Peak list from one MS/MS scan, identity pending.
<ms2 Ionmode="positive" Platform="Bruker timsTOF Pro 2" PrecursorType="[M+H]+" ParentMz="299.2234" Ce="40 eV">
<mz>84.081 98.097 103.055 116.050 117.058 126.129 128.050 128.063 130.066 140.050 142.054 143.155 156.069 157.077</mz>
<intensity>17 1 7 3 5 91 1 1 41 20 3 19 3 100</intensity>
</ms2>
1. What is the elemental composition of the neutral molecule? C18H26N4
2. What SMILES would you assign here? CC(C)N1CCC(NCc2c[nH]nc2-c2ccccc2)CC1
